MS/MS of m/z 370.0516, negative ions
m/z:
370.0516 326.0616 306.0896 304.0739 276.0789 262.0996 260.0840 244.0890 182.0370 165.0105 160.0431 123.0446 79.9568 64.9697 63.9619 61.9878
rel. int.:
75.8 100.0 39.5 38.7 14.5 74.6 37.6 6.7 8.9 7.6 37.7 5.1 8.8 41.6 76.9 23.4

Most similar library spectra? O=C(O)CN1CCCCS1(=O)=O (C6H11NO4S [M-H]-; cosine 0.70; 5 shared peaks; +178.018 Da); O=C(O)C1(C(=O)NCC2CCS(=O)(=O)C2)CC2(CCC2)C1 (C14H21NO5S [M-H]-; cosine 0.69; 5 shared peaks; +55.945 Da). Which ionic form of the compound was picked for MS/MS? [M-H]-. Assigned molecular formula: C16H18ClNO5S. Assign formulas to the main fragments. 326.0616 C15H17ClNO3S-, 262.0996 C15H17ClNO-, 63.9619 O2S-. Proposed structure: C1CC(C(=O)O)C2(CN(C(=O)CCc3ccccc3Cl)C2)S1(=O)=O. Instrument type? Orbitrap ID-X. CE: 20% (normalized).
